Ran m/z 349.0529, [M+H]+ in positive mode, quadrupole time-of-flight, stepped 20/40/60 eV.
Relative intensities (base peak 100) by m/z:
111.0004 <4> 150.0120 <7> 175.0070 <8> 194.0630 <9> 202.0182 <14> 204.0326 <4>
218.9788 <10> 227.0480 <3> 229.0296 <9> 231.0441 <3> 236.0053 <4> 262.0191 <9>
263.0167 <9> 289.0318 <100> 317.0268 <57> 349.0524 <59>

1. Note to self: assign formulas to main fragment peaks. 317.0268 C14H10ClN4OS+; 289.0318 C13H10ClN4S+; 263.0167 C11H8ClN4S+
2. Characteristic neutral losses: CH4O (methanol) to 317.0268
3. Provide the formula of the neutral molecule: C15H13ClN4O2S
4. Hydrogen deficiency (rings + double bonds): 11
5. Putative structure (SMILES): COC(=O)C(C)Sc1ncnc2c1cnn2-c1ccc(Cl)cc1
6. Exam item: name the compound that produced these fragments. methyl 2-{[1-(4-chlorophenyl)-1H-pyrazolo[3,4-d]pyrimidin-4-yl]sulfanyl}propanoate
